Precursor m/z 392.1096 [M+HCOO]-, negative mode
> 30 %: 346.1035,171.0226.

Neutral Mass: 347.1115
Formula: C14H19F2N3O3S
Smiles: CS(=O)(=O)c1ccnc(NC(=O)NCCC2CCC(F)(F)C2)c1
Instrument: Orbitrap ID-X
Collision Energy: NCE 20%
